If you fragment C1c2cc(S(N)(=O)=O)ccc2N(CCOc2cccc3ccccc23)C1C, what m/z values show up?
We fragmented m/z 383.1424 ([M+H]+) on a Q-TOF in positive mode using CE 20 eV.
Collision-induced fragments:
383.1436/405 C21H23N2O3S+
303.1625/65 C21H21NO+
239.0856/999
159.1051/81 C11H13N+
Ion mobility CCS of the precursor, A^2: 193.2
